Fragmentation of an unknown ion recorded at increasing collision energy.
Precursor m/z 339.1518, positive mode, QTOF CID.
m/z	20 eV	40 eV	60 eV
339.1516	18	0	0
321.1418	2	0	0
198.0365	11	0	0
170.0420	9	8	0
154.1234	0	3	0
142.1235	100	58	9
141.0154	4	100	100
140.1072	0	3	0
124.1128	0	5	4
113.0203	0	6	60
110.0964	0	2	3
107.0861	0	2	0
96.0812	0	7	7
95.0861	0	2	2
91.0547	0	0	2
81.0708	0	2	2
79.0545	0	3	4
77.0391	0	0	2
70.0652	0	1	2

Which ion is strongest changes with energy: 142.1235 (C8H16NO+) at the low end, 141.0154 (C7H3F2O+) at the high end.
Q: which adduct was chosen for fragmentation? [M+H]+. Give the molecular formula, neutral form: C17H20F2N2O3. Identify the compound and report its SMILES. O=C(NCC(=O)N1CCCC2COCCC21)c1cc(F)cc(F)c1.
